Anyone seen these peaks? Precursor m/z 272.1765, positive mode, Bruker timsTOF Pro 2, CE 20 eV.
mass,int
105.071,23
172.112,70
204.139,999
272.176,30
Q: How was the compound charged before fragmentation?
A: [M+H]+
Q: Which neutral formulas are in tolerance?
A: C13H22FN3O2 (-1.4 ppm), C8H23ClFN7 (+1.7 ppm), C16H21N3O (+2.8 ppm); 9 CHNOPSFCl formulas within 10 ppm
Q: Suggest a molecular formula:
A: C16H21N3O
Q: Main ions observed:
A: 204.139 C13H18NO+; 172.112 C12H14N+
Q: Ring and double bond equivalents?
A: 8
Q: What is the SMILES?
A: COC1CC(c2ncc[nH]2)N(CCc2ccccc2)C1
Q: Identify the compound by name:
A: 2-[(4R)-4-methoxy-1-(2-phenylethyl)pyrrolidin-2-yl]-1H-imidazole
